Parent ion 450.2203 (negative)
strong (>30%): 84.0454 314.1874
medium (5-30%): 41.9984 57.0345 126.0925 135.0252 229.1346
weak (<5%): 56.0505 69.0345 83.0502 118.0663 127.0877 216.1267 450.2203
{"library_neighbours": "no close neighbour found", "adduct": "[M-H]-", "formula": "C26H30FN3O3", "precursor_ion": "C26H29FN3O3-", "fragments": "314.1874 C18H24N3O2-; 229.1346 C14H17N2O-; 126.0925 C7H12NO-; 84.0454 C4H6NO-; 57.0345 C3H5O-", "diagnostic_ions": "41.9984 = cyanate", "groups": "amide, lactam, benzene ring, piperidine, aryl fluoride", "smiles": "N1(CC(NC(=O)C2CCCN(C(=O)Cc3ccc(F)cc3)C2)c2ccccc2)CCCC1=O", "instrument": "Orbitrap ID-X, MSn scans merged into one pseudo-MS2", "collision_energy": "NCE 20/30/40/60 merged"}
